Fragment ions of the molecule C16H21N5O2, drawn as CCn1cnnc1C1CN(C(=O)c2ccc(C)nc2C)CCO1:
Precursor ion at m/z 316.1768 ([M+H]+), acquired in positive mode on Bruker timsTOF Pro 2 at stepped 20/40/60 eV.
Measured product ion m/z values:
>30%: 106.0656 [C7H8N+] 134.0605 [C8H8NO+] 316.1772 [C16H22N5O2+]. 5-30%: 77.0390 [C6H5+] 79.0546.
